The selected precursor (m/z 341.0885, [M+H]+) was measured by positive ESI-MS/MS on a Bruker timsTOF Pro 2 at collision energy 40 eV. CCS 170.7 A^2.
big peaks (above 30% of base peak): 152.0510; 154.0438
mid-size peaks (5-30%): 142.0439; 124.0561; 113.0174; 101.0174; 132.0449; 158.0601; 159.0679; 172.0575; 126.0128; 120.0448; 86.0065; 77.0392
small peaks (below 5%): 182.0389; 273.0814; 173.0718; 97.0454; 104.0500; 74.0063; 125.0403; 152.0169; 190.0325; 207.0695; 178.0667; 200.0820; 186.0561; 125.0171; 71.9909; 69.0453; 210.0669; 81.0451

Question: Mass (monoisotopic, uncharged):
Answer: 340.0806
Question: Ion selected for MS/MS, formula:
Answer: C14H15F2N4O2S+
Question: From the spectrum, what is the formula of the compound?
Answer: C14H14F2N4O2S
Question: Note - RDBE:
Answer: 9
Question: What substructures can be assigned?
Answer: lactam, benzene ring
Question: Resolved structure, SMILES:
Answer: Cc1nsc(NC2CCN(c3ccccc3OC(F)F)C2=O)n1
